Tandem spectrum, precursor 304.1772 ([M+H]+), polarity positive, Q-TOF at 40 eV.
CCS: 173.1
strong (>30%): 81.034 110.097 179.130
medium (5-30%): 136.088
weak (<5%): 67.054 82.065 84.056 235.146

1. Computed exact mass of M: 303.1695
2. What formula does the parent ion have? C15H22N5O2+
3. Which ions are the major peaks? 179.130 C9H15N4+; 136.088 C7H10N3+; 110.097 C7H12N+; 81.034 C5H5O+
4. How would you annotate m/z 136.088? C7H10N3+
5. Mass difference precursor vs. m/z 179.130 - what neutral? C6H7NO2
6. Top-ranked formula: C15H21N5O2
7. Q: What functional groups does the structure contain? amide, tertiary amine, piperidine, furan
8. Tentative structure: O=C(CN1CCCC(Cn2cncn2)C1)NCc1ccco1
